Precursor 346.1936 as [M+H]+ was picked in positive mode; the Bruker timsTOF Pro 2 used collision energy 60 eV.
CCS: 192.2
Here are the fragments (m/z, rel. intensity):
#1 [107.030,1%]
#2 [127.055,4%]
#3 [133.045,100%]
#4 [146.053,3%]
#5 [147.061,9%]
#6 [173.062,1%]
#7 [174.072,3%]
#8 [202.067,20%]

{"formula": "C19H24FN3O2", "smiles": "c1cc(-c2ccc(F)cc2)n(C)c1C(=O)N1CCN(CC(C)O)CC1"}
